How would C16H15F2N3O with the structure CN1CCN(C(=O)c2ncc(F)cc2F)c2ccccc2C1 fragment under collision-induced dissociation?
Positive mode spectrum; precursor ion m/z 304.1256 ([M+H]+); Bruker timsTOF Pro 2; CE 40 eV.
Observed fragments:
above 30% of base peak: 117.058	132.081	162.116. 5-30%: 114.015	120.081	142.010	185.053	189.103.
